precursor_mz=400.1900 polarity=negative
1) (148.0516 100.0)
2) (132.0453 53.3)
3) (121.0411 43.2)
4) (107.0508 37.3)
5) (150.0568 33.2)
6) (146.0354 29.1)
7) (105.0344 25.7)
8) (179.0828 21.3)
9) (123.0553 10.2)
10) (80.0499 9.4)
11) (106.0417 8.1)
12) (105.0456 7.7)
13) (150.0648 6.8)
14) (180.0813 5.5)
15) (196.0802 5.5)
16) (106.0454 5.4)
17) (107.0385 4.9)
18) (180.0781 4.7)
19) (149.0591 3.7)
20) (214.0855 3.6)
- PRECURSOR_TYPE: [M-H]-
- What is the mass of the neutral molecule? 401.1951
- Deduce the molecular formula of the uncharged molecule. C21H27N3O5
- Identify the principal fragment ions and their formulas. 179.0828 C9H11N2O2-, 150.0568 C8H8NO2-, 132.0453 C8H6NO-, 123.0553 C6H7N2O-, 121.0411 C6H5N2O-, 107.0508 C7H7O-, 105.0344 C7H5O-, 80.0499 C5H6N-
- Compound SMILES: COC1(c2nc(C3CCOCC3)no2)CCN(C(=O)c2cc(C)ccc2O)CC1
- Name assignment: 2-{4-methoxy-4-[3-(oxan-4-yl)-1,2,4-oxadiazol-5-yl]piperidine-1-carbonyl}-4-methylphenol
- Instrument: Bruker timsTOF Pro 2
- CE: 60 eV
- CCS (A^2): 209.0
